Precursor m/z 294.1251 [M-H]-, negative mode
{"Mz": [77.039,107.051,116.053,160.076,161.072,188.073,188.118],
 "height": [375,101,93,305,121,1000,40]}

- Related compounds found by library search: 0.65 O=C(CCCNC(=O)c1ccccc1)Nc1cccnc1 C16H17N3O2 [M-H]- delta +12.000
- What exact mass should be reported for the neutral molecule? 295.1321
- From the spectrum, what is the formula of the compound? C17H17N3O2
- PRECURSOR_FORMULA: C17H16N3O2-
- Annotated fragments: 188.073 C11H10NO2-, 161.072 C9H9N2O-, 160.076 C10H10NO-, 107.051 C7H7O-, 77.039 C6H5-
- Structure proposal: c1(CNC(=O)C2CCN2C(=O)c2ccccc2)ccncc1
- Proposed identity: 1-benzoyl-N-[(pyridin-4-yl)methyl]azetidine-2-carboxamide
- Instrument: Bruker timsTOF Pro 2
- Which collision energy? stepped 20/40/60 eV
- CCS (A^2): 170.9
